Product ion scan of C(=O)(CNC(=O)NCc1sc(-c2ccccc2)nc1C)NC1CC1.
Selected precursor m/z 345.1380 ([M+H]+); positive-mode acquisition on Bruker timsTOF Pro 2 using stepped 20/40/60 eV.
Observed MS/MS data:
(188.0537 1.00) C11H10NS+ | (231.0592 0.45) C12H11N2OS+ | (176.0537 0.29) C10H10NS+ |
(85.0111 0.10) | (190.0546 0.08) | (141.0667 0.06) C6H9N2O2+ |
(104.0505 0.05) | (115.0877 0.05) C5H11N2O+ | (233.0569 0.03) |
(345.1386 0.02) C17H21N4O2S+
CCS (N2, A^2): 185.2
